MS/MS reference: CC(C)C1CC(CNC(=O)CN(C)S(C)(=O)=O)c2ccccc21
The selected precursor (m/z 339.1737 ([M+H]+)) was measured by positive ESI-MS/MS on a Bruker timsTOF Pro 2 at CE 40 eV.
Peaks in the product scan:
+++ (over 30%) at m/z 117.070	122.027	131.086.
++ (5 to 30%) at m/z 91.055	115.055.
+ (up to 5%) at m/z 124.023	129.070	173.133.
Ion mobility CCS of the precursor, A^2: 178.6
